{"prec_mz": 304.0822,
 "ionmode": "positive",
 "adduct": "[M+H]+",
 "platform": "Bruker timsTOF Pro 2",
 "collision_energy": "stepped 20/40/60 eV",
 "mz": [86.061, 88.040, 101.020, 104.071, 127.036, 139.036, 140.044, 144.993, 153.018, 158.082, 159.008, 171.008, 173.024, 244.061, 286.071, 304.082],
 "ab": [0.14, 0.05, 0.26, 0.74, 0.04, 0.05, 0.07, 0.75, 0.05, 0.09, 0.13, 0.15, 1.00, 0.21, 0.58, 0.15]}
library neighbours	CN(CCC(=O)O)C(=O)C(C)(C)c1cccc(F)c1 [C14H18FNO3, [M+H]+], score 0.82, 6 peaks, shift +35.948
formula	C13H15F2NO3S
precursor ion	C13H16F2NO3S+
neutral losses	H2O (water) to 286.071, C2H4O2 (acetic acid) to 244.061
name	3-{3-[(2,5-difluorophenyl)sulfanyl]-N-methylpropanamido}propanoic acid
smiles	CN(CCC(=O)O)C(=O)CCSc1cc(F)ccc1F
